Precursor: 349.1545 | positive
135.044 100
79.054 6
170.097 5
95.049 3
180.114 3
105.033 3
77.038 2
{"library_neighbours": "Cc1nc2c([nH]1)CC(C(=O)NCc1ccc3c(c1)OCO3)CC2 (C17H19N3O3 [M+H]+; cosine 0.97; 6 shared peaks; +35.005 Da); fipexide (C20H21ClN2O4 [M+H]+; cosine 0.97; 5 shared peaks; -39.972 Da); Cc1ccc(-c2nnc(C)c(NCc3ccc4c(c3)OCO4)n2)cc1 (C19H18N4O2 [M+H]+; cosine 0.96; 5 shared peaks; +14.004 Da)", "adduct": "[M+H]+", "formula": "C21H20N2O3", "fragments": "170.097 C12H12N+; 135.044 C8H7O2+; 95.049 C6H7O+; 79.054 C6H7+", "groups": "amide, benzene ring", "smiles": "Cc1ccc(-n2cccc2CC(=O)NCc2ccc3c(c2)OCO3)cc1", "name": "N-[(2H-1,3-BENZODIOXOL-5-YL)METHYL]-2-[1-(4-METHYLPHENYL)-1H-PYRROL-2-YL]ACETAMIDE", "instrument": "Orbitrap ID-X", "collision_energy": "60% (normalized)"}
